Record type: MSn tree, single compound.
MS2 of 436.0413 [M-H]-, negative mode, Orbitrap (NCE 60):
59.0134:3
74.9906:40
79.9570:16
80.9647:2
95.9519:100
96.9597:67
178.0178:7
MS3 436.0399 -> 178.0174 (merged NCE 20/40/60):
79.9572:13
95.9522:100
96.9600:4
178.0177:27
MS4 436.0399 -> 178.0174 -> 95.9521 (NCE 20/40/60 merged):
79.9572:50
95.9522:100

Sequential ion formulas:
C12H22NO10S3- -(C7H14O6S2)-> C5H8NO4S- -(C5H8N)-> O4S-
Composition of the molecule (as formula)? C12H23NO10S3
Predicted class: Organic oxygen compounds > Organooxygen compounds > Carbohydrates and carbohydrate conjugates
Which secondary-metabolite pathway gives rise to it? Amino acids and Peptides / Amino acid glycosides / Glucosinolates
Can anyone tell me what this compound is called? Glucoraphanin
Molecular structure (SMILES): OS(=O)(=O)ON=C(CCCC[S+](C)[O-])SC1OC(CO)C(O)C(O)C1O
Organisms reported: Brassica oleracea, Brassica rapa and 13 more
